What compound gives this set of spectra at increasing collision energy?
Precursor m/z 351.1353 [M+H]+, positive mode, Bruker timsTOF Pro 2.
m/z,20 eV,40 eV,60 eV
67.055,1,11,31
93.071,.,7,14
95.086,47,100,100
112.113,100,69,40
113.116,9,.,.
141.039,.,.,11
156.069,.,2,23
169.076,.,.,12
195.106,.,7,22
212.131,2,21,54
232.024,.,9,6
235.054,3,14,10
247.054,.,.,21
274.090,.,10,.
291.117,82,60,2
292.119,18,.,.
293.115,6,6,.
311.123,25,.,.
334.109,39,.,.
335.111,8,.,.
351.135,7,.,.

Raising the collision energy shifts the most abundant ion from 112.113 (C7H14N+) to 95.086 (C7H11+).
fragments: 334.109 C15H19F3NO2S+, 311.123 C15H20FN2O2S+, 291.117 C15H19N2O2S+, 112.113 C7H14N+, 95.086 C7H11+, 67.055 C5H7+
formula: C15H21F3N2O2S
smiles: CS(=O)(=O)c1ccc(NC2CCCC(CN)C2)c(C(F)(F)F)c1
